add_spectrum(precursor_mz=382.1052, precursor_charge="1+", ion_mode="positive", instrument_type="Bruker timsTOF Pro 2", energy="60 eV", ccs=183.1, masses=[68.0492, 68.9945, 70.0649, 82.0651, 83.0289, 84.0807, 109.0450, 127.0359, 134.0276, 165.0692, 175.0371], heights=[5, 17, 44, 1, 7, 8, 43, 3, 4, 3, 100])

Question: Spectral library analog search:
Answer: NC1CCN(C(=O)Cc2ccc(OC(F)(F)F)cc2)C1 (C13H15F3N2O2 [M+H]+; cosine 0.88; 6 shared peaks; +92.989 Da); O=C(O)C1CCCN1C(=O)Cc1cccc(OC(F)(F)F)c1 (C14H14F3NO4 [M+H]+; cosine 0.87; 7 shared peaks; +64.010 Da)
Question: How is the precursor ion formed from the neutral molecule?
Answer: [M+H]+
Question: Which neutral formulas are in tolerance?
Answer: C14H18F3N3O4S (+2.4 ppm), C22H17F2NOS (-5.2 ppm), C12H22ClF2NO8 (-6.0 ppm), C15H19F3NO5P (+6.9 ppm); 144 CHNOPSFCl formulas within 10 ppm
Question: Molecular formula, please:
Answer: C14H18F3N3O4S
Question: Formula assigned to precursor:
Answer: C14H19F3N3O4S+
Question: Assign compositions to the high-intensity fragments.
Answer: 175.0371 C8H6F3O+, 134.0276 C4H8NO2S+, 70.0649 C4H8N+, 68.9945 CF3+, 68.0492 C4H6N+
Question: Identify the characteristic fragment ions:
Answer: 70.0649 = pyrrolinium (proline/pyrrolidine immonium)
Question: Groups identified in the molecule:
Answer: sulfonamide; urea; benzene ring; pyrrolidine; trifluoromethyl
Question: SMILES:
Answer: O=C(NCc1ccc(OC(F)(F)F)cc1)N1CCC(S(=O)(=O)NC)C1
